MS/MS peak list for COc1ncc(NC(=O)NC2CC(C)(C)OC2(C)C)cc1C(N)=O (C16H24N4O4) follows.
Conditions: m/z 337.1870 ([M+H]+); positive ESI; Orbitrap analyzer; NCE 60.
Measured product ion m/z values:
Major [over 30%] at m/z 67.054 [C5H7+] / 70.065 [C4H8N+] / 109.101 [C8H13+] / 177.030 [C8H5N2O3+].
Moderate [5 to 30%] at m/z 43.018 [C2H3O+] / 81.070 [C6H9+] / 88.075 [C4H10NO+] / 121.039 [C6H5N2O+] / 126.127 [C8H16N+] / 137.034 [C6H5N2O2+] / 194.056 [C8H8N3O3+] / 195.040.
